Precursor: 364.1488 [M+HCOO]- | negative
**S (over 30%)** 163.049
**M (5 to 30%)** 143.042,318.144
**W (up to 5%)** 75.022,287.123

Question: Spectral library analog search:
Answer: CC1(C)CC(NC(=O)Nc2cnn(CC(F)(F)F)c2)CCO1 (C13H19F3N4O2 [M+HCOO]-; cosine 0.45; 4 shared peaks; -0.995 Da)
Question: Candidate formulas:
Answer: C14H20F3N3O2 (-0.5 ppm), C19H23ClFN (+0.9 ppm), C9H18FN9O3 (-3.3 ppm), C9H23F2N5O3S (+5.1 ppm); 30 CHNOPSFCl formulas within 10 ppm
Question: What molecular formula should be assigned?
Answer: C14H20F3N3O2
Question: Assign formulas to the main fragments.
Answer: 318.144 C14H19F3N3O2-, 163.049 C6H6F3N2-, 143.042 C6H5F2N2-
Question: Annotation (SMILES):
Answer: COC1(C(C)NC(=O)c2cn(CC(F)(F)F)nc2C)CCC1
Question: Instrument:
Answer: Bruker timsTOF Pro 2
Question: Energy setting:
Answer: 40 eV
Question: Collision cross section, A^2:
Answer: 181.5
